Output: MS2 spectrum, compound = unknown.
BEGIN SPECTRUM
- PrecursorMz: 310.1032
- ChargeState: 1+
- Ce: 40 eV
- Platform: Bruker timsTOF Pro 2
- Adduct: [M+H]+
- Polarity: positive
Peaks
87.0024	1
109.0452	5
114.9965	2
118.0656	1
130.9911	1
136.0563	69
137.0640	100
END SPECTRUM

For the [M+H]+ case the neutral comes to 310.1032 - 1.0073 = 309.0959 Da.
Taking C14H16FN3O2S from the 50 candidates at 10 ppm (+3.9 ppm error, RDBE 8).
Identify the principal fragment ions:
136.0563 C8H7FN+, loss of C6H10N2O2S
109.0452 C7H6F+, loss of C7H11N3O2S; fluorobenzyl
Putative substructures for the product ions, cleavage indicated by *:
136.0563 *N1CCc2c(F)cccc21
109.0452 *Cc1c(*)cccc1F
Answer: C14H16FN3O2S, c1cc(F)c2c(c1)N(S(=O)(=O)c1cn(C(C)C)cn1)CC2
